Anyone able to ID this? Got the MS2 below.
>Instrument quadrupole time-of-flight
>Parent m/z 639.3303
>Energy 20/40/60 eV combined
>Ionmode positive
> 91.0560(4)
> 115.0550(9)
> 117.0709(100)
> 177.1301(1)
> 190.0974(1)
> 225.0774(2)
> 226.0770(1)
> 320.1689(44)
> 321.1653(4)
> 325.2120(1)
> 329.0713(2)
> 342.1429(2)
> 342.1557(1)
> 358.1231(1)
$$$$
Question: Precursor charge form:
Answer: [2M+H]+
Question: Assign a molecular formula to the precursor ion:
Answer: C36H51N2O4S2+
Question: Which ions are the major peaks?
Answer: 320.1689 C18H26NO2S+; 117.0709 C9H9+; 115.0550 C9H7+
Question: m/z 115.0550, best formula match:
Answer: C9H7+
Question: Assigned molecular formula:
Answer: C18H25NO2S
Question: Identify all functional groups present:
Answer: amide; benzene ring
Question: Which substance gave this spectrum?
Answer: N-cyclohexyl-2-(3-phenylprop-2-ene-1-sulfinyl)propanamide
Question: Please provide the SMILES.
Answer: CC(C(=O)NC1CCCCC1)S(=O)CC=Cc1ccccc1
